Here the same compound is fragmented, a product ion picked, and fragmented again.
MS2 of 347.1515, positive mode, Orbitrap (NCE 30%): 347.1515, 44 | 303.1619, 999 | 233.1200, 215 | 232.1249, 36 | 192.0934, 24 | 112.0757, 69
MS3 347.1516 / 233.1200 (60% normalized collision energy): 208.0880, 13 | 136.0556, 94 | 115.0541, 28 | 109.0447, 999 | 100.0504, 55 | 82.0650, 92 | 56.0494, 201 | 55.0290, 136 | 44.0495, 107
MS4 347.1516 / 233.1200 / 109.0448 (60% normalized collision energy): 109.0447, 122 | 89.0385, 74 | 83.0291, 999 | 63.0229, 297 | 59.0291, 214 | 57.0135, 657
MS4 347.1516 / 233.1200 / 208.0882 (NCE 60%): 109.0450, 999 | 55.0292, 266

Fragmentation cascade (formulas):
C17H20FN4O3+, minus C5H6O3 gives C12H14FN4+, minus C5H8N4 gives C7H6F+
1. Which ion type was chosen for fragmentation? [M+H]+
2. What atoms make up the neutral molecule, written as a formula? C17H19FN4O3
3. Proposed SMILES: CC(C)(C(=O)O)C(=O)N1CCn2c(Cc3ccccc3F)nnc2C1
